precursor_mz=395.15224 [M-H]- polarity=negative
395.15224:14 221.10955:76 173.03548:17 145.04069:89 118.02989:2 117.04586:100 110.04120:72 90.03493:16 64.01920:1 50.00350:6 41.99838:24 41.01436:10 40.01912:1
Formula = C21H21FN4O3
Groups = amide; benzene ring; piperidine; imidazole; aryl fluoride
Smiles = c1c(F)cccc1NC(=O)C1CCN(C(=O)Cn2c(=O)[nH]c3ccccc32)CC1
Instrument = Orbitrap ID-X, MSn scans merged into one pseudo-MS2
Collision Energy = NCE 20/40/45/60 merged
